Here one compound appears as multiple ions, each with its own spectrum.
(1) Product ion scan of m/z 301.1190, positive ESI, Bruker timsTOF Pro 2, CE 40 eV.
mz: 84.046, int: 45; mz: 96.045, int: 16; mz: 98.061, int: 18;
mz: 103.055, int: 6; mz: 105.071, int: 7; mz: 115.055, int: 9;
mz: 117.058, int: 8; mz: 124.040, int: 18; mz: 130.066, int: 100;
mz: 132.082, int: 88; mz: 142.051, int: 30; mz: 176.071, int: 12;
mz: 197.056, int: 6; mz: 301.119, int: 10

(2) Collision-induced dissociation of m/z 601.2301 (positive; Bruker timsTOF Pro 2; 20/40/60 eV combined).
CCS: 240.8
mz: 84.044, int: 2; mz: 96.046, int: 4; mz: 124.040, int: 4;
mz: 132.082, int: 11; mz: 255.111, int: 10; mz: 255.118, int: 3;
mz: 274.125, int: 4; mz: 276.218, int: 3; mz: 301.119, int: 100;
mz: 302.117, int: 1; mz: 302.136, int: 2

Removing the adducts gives 300.1117 from 301.1190 as [M+H]+, 300.1114 from 601.2301 as [2M+H]+.
Give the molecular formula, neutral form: C16H16N2O4. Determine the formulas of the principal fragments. from the [2M+H]+ precursor, 301.119 C16H17N2O4+; 132.082 C9H10N+; 124.040 C6H6NO2+; 96.046 C5H6NO+. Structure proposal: Cc1nc(C)c(C(=O)N2Cc3ccccc3CC2C(=O)O)o1.
